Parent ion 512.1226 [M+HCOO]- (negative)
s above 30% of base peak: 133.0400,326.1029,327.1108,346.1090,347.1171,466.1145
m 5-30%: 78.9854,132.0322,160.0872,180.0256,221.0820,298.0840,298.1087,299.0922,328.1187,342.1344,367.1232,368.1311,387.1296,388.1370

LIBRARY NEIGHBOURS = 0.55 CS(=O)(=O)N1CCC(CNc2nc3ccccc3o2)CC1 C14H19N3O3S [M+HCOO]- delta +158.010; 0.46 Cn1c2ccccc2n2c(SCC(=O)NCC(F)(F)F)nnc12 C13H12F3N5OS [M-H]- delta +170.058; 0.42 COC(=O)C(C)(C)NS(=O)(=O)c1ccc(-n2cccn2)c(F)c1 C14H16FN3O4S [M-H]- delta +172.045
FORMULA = C20H20F3N5O3S
PRECURSOR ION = C21H21F3N5O5S-
RDBE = 12
GROUPS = phenol; aniline nitrogen; sulfonamide; benzene ring; pyrimidine; trifluoromethyl
SMILES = FC(F)(F)c1cnc(Nc2ccc(O)cc2)nc1NCc1cccc(N(C)S(C)(=O)=O)c1
INSTRUMENT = Orbitrap ID-X, MSn scans merged into one pseudo-MS2
COLLISION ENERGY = NCE 15/20/40/60 merged
